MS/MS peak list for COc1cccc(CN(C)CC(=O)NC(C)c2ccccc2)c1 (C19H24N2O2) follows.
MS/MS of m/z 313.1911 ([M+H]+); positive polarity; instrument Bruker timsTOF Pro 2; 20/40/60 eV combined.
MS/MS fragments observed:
77.039 6% "C6H5+", 78.047 4% "C6H6+", 91.055 22% "C7H7+", 105.070 12% "C8H9+", 121.065 100% "C8H9O+", 164.108 50% "C10H14NO+", 209.129 9% "C11H17N2O2+", 313.191 27% "C19H25N2O2+"
CCS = 178.6
